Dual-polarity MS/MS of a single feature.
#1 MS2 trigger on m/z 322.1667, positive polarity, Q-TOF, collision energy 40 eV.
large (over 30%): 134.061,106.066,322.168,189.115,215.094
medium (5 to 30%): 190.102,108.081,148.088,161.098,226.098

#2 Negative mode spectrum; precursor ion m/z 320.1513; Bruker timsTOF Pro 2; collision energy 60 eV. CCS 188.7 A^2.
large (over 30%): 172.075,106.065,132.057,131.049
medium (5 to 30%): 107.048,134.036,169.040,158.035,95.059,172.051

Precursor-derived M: 321.1594 from 322.1667 as [M+H]+; 321.1586 from 320.1513 as [M-H]-.
Formula: C18H19N5O. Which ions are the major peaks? from the [M+H]+ precursor, 215.094 C11H11N4O+, 189.115 C10H13N4+, 134.061 C8H8NO+, 108.081 C7H10N+, 106.066 C7H8N+. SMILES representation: Cc1ccc(C(=O)Nc2ccc(-n3nc(C)cc3C)nc2)c(C)n1.
